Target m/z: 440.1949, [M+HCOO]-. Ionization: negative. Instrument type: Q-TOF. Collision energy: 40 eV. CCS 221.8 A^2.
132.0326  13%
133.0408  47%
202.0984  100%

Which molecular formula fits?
C21H25N5O3
Fragment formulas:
202.0984 C11H12N3O-; 133.0408 C7H5N2O-
Proposed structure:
CC(C)Oc1ccc(CNC(=O)N2CCN(c3nc4ccccc4o3)CC2)cn1
